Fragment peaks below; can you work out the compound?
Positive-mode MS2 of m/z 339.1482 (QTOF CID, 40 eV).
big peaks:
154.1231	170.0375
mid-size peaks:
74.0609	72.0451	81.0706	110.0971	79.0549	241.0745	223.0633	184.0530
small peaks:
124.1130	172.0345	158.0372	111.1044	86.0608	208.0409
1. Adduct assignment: [M+H]+
2. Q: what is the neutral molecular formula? C17H23ClN2O3
3. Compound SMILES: C1CCCC12CN(CC(=O)Nc1ccc(OC)c(Cl)c1)CCO2
4. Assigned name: N-(3-chloro-4-methoxyphenyl)-2-{6-oxa-9-azaspiro[4.5]decan-9-yl}acetamide
